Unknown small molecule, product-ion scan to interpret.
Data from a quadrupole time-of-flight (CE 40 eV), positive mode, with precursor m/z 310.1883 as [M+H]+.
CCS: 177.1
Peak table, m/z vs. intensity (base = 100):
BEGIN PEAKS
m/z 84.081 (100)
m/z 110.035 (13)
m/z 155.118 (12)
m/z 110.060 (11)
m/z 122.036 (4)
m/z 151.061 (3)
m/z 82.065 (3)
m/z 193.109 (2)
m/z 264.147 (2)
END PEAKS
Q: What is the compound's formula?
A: C14H23N5O3
Q: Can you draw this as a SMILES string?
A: CCNC(=O)N1CCC(n2cnc(C(=O)OCC)c2N)CC1
